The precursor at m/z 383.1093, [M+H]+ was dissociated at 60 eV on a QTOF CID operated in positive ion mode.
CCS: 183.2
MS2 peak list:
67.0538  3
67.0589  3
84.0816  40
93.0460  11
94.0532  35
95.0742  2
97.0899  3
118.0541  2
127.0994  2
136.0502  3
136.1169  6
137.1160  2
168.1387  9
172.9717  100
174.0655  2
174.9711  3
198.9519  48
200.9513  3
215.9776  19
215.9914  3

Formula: C16H23BrN4O2
Smiles: COC1CCN(C2CCCC2NC(=O)Nc2ccncc2Br)C1
